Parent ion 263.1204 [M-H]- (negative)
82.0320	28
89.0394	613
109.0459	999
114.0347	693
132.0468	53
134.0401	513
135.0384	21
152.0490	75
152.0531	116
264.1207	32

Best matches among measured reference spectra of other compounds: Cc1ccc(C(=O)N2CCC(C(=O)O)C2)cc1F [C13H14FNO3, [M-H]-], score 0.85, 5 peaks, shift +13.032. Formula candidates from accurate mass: C15H21O2P (-0.9 ppm), C14H17FN2O2 (+1.0 ppm), C9H18ClFN6 (+4.3 ppm), C17H16N2O (+5.4 ppm); 13 CHNOPSFCl formulas within 10 ppm. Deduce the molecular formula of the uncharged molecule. C14H17FN2O2. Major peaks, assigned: 114.0347 C8H4N-, 109.0459 C7H6F-, 89.0394 C7H5-. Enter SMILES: CCN1CC(NC(=O)c2ccc(C)c(F)c2)CC1=O. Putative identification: N-(1-ethyl-5-oxopyrrolidin-3-yl)-3-fluoro-4-methylbenzamide. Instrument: Bruker timsTOF Pro 2. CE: 40 eV. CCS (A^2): 166.2.
